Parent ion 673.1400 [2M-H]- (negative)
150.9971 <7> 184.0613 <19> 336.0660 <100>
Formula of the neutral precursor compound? C14H15N3O5S. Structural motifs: carboxylic acid, amide, morpholine, thiophene, pyrimidine. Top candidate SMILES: O=C(O)C1COCCN1C(=O)CCn1cnc2sccc2c1=O. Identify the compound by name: 4-(3-{4-oxo-3H,4H-thieno[2,3-d]pyrimidin-3-yl}propanoyl)morpholine-3-carboxylic acid. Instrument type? Bruker timsTOF Pro 2. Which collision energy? 20 eV. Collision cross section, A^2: 241.3.
